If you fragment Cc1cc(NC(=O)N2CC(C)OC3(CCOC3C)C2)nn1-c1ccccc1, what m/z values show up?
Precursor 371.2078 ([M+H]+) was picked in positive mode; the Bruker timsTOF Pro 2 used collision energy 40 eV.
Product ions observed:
70.066 24
88.077 54
97.066 52
128.108 43
131.062 27
132.081 22
157.077 22
174.103 22
200.083 999
CCS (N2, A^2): 197.9
